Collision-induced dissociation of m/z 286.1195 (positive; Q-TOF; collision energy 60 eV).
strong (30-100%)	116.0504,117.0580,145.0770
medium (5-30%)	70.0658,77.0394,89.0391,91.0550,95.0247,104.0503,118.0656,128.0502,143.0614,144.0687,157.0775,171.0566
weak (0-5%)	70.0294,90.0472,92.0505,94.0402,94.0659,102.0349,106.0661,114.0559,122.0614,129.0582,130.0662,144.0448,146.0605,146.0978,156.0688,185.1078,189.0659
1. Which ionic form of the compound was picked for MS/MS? [M+H]+
2. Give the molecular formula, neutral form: C15H15N3O3
3. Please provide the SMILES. O=C(O)C1CCCN1C(=O)c1cncn1-c1ccccc1
4. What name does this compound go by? 1-(1-phenyl-1H-imidazole-5-carbonyl)pyrrolidine-2-carboxylic acid
